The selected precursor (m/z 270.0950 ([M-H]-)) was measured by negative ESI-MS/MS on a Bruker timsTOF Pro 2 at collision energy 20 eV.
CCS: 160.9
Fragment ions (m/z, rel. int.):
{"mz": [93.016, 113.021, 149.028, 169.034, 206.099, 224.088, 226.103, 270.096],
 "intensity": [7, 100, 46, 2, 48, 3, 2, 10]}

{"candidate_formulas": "C13H15F2NO3 (+1.0 ppm), C16H17NOS (-3.0 ppm), C10H16F3NO4 (-3.2 ppm), C10H22ClNO3S (+5.1 ppm), C11H15ClFN5 (+8.4 ppm); 23 CHNOPSFCl formulas within 10 ppm", "formula": "C13H15F2NO3", "groups": "carboxylic acid; amide; benzene ring; aryl fluoride", "smiles": "CC(C)CN(CC(=O)O)C(=O)c1cc(F)ccc1F"}
